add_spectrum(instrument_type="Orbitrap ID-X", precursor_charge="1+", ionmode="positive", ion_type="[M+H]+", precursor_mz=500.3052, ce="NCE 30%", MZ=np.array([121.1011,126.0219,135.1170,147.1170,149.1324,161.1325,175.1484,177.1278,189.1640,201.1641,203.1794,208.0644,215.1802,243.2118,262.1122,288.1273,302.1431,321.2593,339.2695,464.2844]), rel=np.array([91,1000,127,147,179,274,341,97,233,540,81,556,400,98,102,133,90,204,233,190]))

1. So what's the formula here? C26H45NO6S
2. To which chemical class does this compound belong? Steroids and steroid derivatives / Bile acids, alcohols and derivatives
3. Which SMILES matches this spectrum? CC(CCC(=O)NCCS(=O)(=O)O)C1CCC2C3C(O)CC4CC(O)CCC4(C)C3CCC12C
